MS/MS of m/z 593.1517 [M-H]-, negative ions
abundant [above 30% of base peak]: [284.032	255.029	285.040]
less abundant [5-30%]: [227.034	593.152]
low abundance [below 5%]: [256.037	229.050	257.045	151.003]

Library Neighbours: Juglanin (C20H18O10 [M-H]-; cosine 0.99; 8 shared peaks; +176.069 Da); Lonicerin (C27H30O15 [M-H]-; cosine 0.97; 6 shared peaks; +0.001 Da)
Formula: C27H30O15
Fragments: 285.040 C15H9O6-, 284.032 C15H8O6-, 257.045 C14H9O5-, 256.037 C14H8O5-, 255.029 C14H7O5-
Smiles: CC1OC(OCC2OC(Oc3c(-c4ccc(O)cc4)oc4cc(O)cc(O)c4c3=O)C(O)C(O)C2O)C(O)C(O)C1O
Name: Kaempferol 3-robinobioside
Reported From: Ginkgo biloba, Camellia sinensis, Prunus avium and 135 more
Instrument: Orbitrap ID-X
Collision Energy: merged NCE 20/45/60
